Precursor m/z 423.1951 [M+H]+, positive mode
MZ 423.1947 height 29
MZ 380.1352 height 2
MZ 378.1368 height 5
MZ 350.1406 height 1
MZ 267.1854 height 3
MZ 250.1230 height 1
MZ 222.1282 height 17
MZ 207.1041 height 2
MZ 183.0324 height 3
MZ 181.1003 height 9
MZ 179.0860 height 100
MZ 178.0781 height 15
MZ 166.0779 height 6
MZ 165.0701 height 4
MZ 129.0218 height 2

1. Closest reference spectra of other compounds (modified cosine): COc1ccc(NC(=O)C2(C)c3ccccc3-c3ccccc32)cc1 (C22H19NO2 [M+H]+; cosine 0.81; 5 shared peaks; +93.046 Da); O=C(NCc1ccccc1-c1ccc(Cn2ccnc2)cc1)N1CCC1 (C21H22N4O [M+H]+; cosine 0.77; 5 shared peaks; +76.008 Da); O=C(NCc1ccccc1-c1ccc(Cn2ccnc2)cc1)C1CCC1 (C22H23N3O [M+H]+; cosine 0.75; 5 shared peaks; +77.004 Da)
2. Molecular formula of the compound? C24H27ClN4O
3. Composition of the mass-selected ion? C24H28ClN4O+
4. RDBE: 13
5. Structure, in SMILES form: CC(NCc1ccccc1-c1ccc(CN(C)C)cc1)C(=O)Nc1ccc(Cl)cn1
6. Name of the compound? N-(5-chloropyridin-2-yl)-2-[({4'-[(dimethylamino)methyl]-[1,1'-biphenyl]-2-yl}methyl)amino]propanamide
7. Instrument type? Bruker timsTOF Pro 2
8. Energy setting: stepped 20/40/60 eV
9. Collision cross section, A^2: 198.7
